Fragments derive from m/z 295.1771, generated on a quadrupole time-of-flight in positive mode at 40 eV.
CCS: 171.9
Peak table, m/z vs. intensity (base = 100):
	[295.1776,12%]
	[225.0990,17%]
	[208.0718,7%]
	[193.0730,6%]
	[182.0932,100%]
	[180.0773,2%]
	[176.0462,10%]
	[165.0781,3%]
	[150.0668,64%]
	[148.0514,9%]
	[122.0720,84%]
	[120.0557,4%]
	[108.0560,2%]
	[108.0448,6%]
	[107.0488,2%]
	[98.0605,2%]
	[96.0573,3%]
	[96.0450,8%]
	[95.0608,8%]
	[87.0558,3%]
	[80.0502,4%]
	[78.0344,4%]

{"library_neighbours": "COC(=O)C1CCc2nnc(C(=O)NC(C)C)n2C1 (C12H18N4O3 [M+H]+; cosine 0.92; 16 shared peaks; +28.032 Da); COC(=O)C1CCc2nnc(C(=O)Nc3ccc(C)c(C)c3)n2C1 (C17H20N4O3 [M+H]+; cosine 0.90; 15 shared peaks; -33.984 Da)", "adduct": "[M+H]+", "candidate_formulas": "C11H23FN4O4 (-1.7 ppm), C14H22N4O3 (+2.2 ppm), C12H27N2O4P (-3.5 ppm), C13H27ClN2O3 (-4.1 ppm); 13 CHNOPSFCl formulas within 10 ppm", "formula": "C14H22N4O3", "precursor_ion": "C14H23N4O3+", "fragments": "225.0990 C9H13N4O3+; 208.0718 C9H10N3O3+; 182.0932 C8H12N3O2+; 176.0462 C8H6N3O2+; 150.0668 C7H8N3O+; 148.0514 C7H6N3O+; 122.0720 C6H8N3+; 96.0450 C5H6NO+", "rdbe": "6", "smiles": "CCC(CC)NC(=O)c1nnc2n1CC(C(=O)OC)CC2", "name": "methyl 3-[(pentan-3-yl)carbamoyl]-5H,6H,7H,8H-[1,2,4]triazolo[4,3-a]pyridine-6-carboxylate"}
